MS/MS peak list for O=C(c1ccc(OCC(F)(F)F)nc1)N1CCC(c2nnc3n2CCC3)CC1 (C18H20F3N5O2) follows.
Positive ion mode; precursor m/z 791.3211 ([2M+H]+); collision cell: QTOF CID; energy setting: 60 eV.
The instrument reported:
- Dominant (> 30 %): 396.1644
- Minor (≤ 5 %): 191.1299
CCS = 265.7
